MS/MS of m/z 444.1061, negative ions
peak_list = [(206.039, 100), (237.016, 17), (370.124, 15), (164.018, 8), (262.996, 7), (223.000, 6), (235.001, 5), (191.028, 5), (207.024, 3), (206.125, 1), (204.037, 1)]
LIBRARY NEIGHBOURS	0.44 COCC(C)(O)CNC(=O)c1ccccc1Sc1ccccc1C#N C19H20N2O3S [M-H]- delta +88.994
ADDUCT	[M-H]-
FORMULA	C21H23N3O4S2
FRAGMENTS	237.016 C10H9N2OS2-, 235.001 C10H7N2OS2-, 223.000 C9H7N2OS2-, 191.028 C9H7N2OS-
RDBE	12
SMILES	COc1ccc(CCNC(=O)CSc2nc3sc4c(c3c(=O)[nH]2)CCC4)cc1OC
INSTRUMENT	Bruker timsTOF Pro 2
COLLISION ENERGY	40 eV
CCS	197.4
